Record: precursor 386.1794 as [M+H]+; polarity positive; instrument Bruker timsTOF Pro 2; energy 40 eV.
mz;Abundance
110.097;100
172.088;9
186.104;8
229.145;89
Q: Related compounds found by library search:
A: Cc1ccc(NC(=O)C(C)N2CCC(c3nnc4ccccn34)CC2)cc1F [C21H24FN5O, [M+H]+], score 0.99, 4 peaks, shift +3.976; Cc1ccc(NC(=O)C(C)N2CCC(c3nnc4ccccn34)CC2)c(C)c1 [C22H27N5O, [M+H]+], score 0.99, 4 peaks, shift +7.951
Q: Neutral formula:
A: C20H21F2N5O
Q: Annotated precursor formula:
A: C20H22F2N5O+
Q: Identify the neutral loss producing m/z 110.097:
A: C13H10F2N4O
Q: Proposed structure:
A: CC(C(=O)Nc1ccc(F)cc1F)N1CCC(c2nnc3ccccn23)CC1
